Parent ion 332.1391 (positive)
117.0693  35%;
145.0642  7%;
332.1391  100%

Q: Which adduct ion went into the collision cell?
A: [M+H]+
Q: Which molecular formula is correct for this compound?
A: C20H17N3O2
Q: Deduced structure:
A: CCc1nc2cc(-c3noc(C4(c5ccccc5)CC4)n3)ccc2o1
Q: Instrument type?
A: Orbitrap ID-X
Q: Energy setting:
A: 20% (normalized)
